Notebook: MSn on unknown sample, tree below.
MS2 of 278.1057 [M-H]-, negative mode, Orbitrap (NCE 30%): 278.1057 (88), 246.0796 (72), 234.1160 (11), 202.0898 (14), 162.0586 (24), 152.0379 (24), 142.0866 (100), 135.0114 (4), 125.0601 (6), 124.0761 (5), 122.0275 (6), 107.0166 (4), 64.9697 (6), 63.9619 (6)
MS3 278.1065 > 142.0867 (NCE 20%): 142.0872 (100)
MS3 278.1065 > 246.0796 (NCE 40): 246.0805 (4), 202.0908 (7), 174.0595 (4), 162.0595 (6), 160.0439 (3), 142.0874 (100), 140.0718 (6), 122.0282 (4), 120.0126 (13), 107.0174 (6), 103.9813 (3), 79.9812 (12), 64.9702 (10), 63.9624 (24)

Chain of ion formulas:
C11H20NO5S- -(C4H8O3S)-> C7H12NO2-
C11H20NO5S- -(CH4O)-> C10H16NO4S-
Provide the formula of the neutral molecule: C11H21NO5S. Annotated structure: COCC(C)S(=O)(=O)NC1CCC(C(=O)O)CC1.
